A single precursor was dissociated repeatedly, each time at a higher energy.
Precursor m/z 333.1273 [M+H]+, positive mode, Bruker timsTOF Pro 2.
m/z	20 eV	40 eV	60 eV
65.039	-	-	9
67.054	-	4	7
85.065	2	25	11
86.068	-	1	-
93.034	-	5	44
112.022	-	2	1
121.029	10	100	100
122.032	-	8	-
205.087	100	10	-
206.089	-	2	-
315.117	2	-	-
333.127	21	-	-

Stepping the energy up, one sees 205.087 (C12H13O3+) lose its lead to 121.029 (C7H5O2+).
Provide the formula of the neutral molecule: C17H20N2O3S. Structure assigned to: 4-[(oxolan-2-yl)methoxy]-N-[2-(1,3-thiazol-4-yl)ethyl]benzamide. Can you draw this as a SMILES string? O=C(NCCc1cscn1)c1ccc(OCC2CCCO2)cc1.
